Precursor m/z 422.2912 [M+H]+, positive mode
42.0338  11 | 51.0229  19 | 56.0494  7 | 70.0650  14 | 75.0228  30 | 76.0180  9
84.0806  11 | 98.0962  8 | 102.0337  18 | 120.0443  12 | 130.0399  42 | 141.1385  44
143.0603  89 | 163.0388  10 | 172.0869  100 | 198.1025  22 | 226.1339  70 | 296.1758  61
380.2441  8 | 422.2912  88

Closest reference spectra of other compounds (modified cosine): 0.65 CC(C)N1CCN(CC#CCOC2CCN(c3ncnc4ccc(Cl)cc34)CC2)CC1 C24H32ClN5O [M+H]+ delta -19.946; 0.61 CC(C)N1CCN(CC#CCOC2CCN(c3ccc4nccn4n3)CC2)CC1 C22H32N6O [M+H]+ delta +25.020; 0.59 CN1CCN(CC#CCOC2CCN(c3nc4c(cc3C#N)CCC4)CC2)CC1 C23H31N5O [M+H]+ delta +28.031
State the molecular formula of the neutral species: C25H35N5O
Elemental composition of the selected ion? C25H36N5O+
What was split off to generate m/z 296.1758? C7H14N2
Q: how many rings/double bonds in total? 11
Tentative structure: Cc1nnc(N2CCC(OCC#CCN3CCN(C(C)C)CC3)CC2)c2ccccc12
Instrument: Orbitrap ID-X, MSn scans merged into one pseudo-MS2
Energy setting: stepped or merged NCE 20/40/45/60
